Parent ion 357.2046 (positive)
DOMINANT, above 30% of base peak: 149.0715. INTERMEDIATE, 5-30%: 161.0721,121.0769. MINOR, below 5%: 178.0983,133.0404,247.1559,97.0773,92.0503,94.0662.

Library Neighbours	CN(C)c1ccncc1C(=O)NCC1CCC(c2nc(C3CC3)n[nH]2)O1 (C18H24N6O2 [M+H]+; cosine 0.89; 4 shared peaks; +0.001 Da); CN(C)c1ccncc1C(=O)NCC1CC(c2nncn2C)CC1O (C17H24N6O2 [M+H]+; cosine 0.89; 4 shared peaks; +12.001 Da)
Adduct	[M+H]+
Formula	C18H24N6O2
Smiles	CN(C)c1ccncc1C(=O)N1CCN(C)C(c2nc(C3CC3)no2)C1
Instrument	Bruker timsTOF Pro 2
Collision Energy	40 eV
Ccs	184.1
